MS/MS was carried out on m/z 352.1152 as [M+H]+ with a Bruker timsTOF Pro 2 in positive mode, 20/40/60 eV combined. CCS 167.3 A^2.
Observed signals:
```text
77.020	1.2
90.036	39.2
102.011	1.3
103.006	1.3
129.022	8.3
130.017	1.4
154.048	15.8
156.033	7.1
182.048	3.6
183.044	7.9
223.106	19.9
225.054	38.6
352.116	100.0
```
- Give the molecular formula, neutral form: C13H17ClF3N5O
- SMILES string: CN(CCC(F)(F)F)C(=O)N1CCN(c2ncncc2Cl)CC1
